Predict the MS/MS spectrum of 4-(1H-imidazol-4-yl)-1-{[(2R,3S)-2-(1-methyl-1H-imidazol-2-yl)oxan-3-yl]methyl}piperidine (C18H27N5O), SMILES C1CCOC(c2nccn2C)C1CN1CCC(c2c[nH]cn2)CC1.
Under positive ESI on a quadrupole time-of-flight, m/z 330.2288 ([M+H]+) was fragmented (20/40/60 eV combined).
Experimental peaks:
(70.0650 0.06) | (81.0450 0.03) | (83.0603 0.04) | (94.0652 0.04) | (95.0602 0.02) | (97.0648 0.04) | (111.0553 0.14) | (121.0763 0.31) | (123.0918 0.03) | (151.0871 0.02) | (164.1187 0.26) | (179.1184 0.60) | (181.1313 0.02) | (330.2290 1.00)
